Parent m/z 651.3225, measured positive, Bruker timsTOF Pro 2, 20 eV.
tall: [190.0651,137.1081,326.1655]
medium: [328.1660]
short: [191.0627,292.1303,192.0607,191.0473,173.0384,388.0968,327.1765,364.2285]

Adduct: [2M+H]+
Neutral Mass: 325.1572
Precursor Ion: C28H47N10O4S2+
Fragments: 137.1081 C8H13N2+
Formula: C14H23N5O2S
Rdbe: 6
Groups: sulfonamide; imidazole; pyrazole
Smiles: CCC(NS(=O)(=O)c1cn(C(C)C)cn1)c1cnn(CC)c1
